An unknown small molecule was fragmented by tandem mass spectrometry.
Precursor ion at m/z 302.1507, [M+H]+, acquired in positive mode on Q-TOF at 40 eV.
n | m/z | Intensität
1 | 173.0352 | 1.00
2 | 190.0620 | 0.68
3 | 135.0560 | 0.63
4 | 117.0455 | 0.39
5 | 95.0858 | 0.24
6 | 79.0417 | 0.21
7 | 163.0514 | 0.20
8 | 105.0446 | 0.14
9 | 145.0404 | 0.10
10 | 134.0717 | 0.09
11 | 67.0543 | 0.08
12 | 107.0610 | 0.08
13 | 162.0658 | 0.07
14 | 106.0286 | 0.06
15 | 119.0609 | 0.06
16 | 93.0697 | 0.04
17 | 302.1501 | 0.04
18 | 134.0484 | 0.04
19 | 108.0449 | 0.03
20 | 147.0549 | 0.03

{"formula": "C16H19N3O3", "groups": "amide; alcohol; pyridine", "smiles": "C1(NC(=O)c2coc(-c3cccnc3)n2)CCC(CO)CC1", "name": "2-(pyridin-3-yl)-N-[(1r,4r)-4-(hydroxymethyl)cyclohexyl]-1,3-oxazole-4-carboxamide"}
